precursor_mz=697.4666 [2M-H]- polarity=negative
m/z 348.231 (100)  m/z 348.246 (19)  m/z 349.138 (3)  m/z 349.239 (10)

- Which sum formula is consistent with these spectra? C19H31N3O3
- Instrument: Bruker timsTOF Pro 2
- Energy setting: 20 eV
- CCS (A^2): 278.6
